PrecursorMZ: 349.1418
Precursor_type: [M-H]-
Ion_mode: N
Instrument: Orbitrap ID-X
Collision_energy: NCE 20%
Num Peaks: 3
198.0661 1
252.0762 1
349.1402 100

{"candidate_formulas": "C18H18N6O2 (-0.1 ppm), C15H19FN6O3 (-3.4 ppm), C15H24F6S (-3.5 ppm), C17H22F4O3 (-4.1 ppm); 35 CHNOPSFCl formulas within 5 ppm", "formula": "C18H18N6O2", "name": "EiM08-38283", "smiles": "Cc1nc2c3ccccc3[nH]n2c(=O)c1CCC(=O)Nc1cnn(C)c1"}
